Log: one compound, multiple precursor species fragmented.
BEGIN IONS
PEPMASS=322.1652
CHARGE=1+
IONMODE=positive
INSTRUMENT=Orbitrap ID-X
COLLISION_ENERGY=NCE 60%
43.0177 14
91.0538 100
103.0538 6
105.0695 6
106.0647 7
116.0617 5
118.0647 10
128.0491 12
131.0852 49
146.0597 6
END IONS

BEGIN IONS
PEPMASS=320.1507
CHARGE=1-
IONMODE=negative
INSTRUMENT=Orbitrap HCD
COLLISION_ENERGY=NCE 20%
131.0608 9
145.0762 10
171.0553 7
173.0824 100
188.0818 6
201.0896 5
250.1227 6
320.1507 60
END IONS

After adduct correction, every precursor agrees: 321.1579 from 322.1652 as [M+H]+; 321.1580 from 320.1507 as [M-H]-.
What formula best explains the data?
C18H19N5O
Top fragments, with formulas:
from the [M-H]- precursor, 188.0818 C10H10N3O-, 173.0824 C9H9N4-, 171.0553 C10H7N2O-
Which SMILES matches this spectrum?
Cc1ccc(NC(=O)c2nnn(Cc3ccccc3)c2N)cc1C
